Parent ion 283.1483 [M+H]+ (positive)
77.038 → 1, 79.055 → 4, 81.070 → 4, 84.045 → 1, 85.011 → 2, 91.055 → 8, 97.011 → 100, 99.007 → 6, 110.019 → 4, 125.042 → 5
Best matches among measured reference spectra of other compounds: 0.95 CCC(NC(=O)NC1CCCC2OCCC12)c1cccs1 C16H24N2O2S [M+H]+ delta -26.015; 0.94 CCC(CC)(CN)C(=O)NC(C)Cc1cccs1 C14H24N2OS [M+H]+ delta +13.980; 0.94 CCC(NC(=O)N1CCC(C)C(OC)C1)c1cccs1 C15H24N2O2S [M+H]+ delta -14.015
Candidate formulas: C14H19F5 (+1.2 ppm), C14H22N2O2S (+2.9 ppm), C11H21ClF2N4 (-4.5 ppm); 22 CHNOPSFCl formulas within 10 ppm
Determine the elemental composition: C14H22N2O2S
Key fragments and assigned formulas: 125.042 C7H9S+; 110.019 C6H6S+; 97.011 C5H5S+; 81.070 C6H9+; 79.055 C6H7+
functional_groups: urea, morpholine, thiophene
Please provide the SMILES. C1(C)CN(C(=O)NC(CC)c2cccs2)CC(C)O1
Which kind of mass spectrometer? Bruker timsTOF Pro 2
Energy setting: 60 eV
CCS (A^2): 166.7
